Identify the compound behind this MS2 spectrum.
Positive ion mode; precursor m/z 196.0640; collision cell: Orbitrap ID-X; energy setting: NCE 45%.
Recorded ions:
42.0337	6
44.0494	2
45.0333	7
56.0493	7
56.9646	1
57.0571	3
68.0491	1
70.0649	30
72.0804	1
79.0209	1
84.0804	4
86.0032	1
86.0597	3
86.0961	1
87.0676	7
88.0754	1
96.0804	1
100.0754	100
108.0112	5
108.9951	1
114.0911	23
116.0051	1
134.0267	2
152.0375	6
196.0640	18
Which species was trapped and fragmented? [M+H]+. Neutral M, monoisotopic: 195.0565. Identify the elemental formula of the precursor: C6H14NO4S+. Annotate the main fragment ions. 114.0911 C6H12NO+; 100.0754 C5H10NO+; 87.0676 C4H9NO+; 70.0649 C4H8N+; 56.0493 C3H6N+. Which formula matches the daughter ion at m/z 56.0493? C3H6N+. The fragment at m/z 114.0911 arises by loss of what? H2O3S. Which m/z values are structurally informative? 100.0754 = methylene-morpholinium. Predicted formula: C6H13NO4S. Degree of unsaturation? 1. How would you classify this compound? Morpholines. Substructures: tertiary amine, sulfonic acid, morpholine. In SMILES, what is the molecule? C1COCCN1CCS(=O)(=O)O. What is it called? MES.
